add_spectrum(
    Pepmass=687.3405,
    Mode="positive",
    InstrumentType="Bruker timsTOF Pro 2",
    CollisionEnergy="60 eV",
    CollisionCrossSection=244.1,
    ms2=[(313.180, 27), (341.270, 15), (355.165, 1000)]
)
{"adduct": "[2M+Na]+", "formula": "C16H21FN6O"}
